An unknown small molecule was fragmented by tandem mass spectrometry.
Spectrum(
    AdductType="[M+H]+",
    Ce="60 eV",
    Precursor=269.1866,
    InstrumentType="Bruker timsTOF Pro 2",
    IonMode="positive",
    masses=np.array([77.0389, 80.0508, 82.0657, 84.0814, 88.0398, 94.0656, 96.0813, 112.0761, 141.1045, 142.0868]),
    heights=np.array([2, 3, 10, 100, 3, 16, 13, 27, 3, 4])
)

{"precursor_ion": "C14H25N2O3+", "fragments": "112.0761 C6H10NO+, 94.0656 C6H8N+, 84.0814 C5H10N+", "diagnostic_ions": "84.0814 = tetrahydropyridinium (piperidine type)", "formula": "C14H24N2O3", "smiles": "NC(=O)C1CCN(C(=O)COC2CCCCC2)CC1", "name": "1-[2-(cyclohexyloxy)acetyl]piperidine-4-carboxamide"}
